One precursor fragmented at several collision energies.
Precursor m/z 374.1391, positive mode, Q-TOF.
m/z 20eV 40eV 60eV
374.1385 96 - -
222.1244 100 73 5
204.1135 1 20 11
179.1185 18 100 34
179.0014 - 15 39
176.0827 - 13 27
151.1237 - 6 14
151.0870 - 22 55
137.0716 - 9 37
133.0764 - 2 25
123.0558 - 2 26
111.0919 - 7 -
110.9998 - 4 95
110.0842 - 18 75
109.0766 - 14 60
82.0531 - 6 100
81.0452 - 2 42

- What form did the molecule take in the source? [M+H]+
- Formula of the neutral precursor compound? C18H20ClN5O2
- Enter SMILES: CCn1ccnc1C1OCCCC1Nc1nc(-c2cccc(Cl)c2)no1
